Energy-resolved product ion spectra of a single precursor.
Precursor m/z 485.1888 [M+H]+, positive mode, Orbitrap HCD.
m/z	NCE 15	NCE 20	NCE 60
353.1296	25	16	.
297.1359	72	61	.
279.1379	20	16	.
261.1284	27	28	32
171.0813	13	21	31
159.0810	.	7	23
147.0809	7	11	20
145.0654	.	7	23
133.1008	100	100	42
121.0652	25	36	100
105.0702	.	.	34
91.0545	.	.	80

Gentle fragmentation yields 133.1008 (C10H13+) as the main ion, while stronger fragmentation makes 121.0652 (C8H9O+) the main ion.
1. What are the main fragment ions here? 261.1284 C16H18FO2+, 159.0810 C11H11O+, 147.0809 C10H11O+, 133.1008 C10H13+, 121.0652 C8H9O+, 105.0702 C8H9+, 91.0545 C7H7+
2. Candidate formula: C25H31ClF2O5
3. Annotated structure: CCC(=O)OC1(C(=O)CCl)C(C)CC2C3CC(F)C4=CC(=O)C=CC4(C)C3(F)C(O)CC21C
4. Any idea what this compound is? Halobetasol propionate
